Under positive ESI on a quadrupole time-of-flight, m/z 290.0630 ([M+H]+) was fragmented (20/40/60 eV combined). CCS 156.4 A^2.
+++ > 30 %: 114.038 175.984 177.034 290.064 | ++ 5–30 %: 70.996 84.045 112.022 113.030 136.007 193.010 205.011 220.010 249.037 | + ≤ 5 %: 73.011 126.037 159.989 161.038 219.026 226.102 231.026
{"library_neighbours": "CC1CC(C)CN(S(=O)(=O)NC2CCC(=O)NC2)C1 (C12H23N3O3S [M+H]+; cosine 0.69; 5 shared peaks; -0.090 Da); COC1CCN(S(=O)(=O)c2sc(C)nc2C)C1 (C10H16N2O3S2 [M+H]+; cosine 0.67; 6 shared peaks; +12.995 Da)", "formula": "C10H15N3O3S2", "precursor_ion": "C10H16N3O3S2+", "fragments": "177.034 C5H9N2O3S+, 175.984 C5H6NO2S2+, 114.038 C5H8NS+", "rdbe": "5", "smiles": "CC(=O)NC1CN(S(=O)(=O)c2sc(C)nc2C)C1"}
